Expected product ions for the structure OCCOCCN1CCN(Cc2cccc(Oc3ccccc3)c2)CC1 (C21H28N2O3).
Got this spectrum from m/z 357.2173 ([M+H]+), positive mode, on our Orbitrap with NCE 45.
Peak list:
**DOMINANT, >30%** 183.081 [C13H11O+]
**INTERMEDIATE, 5-30%** 84.068 [C4H8N2+]	99.091 [C5H11N2+]	111.091 [C6H11N2+]	112.099 [C6H12N2+]	155.085 [C12H11+]	173.128 [C8H17N2O2+]
**MINOR, <5%** 83.060 [C4H7N2+]	84.080 [C5H10N+]	165.070 [C13H9+]	168.057 [C12H8O+]	357.218 [C21H29N2O3+]
